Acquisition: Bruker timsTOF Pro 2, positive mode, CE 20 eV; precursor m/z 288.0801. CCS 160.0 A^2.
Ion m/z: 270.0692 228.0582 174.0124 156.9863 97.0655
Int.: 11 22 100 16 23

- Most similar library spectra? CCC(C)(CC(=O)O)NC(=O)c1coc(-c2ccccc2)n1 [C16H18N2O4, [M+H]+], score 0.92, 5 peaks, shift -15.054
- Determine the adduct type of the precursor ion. [M+H]+
- Formula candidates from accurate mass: C14H13N3O2S (-0.1 ppm), C13H15ClFNO3 (+1.3 ppm), C9H16F3N3S2 (-3.3 ppm); 40 CHNOPSFCl formulas within 10 ppm
- Empirical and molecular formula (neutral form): C13H15ClFNO3
- Which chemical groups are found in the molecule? carboxylic acid, amide, benzene ring, aryl fluoride, aryl chloride
- Connectivity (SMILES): CCC(C)(CC(=O)O)NC(=O)c1ccc(Cl)cc1F
- Identify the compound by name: 3-[(4-chloro-2-fluorophenyl)formamido]-3-methylpentanoic acid
